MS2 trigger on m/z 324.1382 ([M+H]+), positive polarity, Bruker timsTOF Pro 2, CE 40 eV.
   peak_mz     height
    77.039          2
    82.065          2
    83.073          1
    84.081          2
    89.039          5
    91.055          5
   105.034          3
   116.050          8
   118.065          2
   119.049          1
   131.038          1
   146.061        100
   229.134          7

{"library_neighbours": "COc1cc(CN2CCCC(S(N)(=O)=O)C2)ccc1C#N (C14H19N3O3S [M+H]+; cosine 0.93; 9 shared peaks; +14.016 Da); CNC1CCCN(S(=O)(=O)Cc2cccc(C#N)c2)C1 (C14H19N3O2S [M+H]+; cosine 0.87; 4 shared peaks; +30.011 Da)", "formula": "C15H21N3O3S", "fragments": "229.134 C14H17N2O+, 146.061 C9H8NO+, 116.050 C8H6N+, 91.055 C7H7+, 89.039 C7H5+", "diagnostic_ions": "91.055 = benzyl/tropylium; 77.039 = phenyl", "smiles": "CNS(=O)(=O)C1CCCN(Cc2ccc(C#N)c(OC)c2)C1", "name": "1-[(4-cyano-3-methoxyphenyl)methyl]-N-methylpiperidine-3-sulfonamide"}
